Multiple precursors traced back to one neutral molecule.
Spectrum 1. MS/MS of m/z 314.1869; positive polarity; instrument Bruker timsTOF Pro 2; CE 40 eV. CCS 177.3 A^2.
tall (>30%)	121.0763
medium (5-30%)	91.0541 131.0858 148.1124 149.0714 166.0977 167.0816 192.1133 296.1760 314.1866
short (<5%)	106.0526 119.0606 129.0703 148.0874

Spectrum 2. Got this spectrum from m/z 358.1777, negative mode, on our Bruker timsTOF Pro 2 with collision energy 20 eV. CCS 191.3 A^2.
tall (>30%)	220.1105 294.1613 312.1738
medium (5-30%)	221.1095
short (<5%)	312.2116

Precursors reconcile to 313.1796 from 314.1869 as [M+H]+, 313.1795 from 358.1777 as [M+HCOO]-.
1. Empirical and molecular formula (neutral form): C18H23N3O2
2. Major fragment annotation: from the [M+H]+ precursor, 166.0977 C8H12N3O+; 149.0714 C8H9N2O+; 131.0858 C10H11+; 121.0763 C7H9N2+; 91.0541 C7H7+
3. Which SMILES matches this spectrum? CC(NC(=O)C1CCn2ccnc2C1)C(O)Cc1ccccc1
